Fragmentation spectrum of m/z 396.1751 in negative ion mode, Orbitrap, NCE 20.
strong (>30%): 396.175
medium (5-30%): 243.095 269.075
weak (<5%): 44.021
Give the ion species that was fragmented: [M-H]-
What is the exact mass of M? 397.1824
What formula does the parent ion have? C22H26N3O2S-
Predicted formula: C22H27N3O2S
Which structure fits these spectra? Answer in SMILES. NC(=O)c1c(NC(=O)C2CCCCC2)sc2c1CCN(Cc1ccccc1)C2
